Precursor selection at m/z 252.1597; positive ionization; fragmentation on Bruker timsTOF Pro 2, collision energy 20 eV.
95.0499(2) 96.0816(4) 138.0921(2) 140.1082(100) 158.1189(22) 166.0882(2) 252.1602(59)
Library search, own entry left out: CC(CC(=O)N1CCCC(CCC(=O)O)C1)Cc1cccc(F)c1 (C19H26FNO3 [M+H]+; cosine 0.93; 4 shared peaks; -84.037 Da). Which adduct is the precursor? [M+H]+. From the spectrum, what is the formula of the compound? C14H21NO3. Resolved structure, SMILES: O=C(O)CCC1CCCN(C(=O)C2CC=CC2)C1.
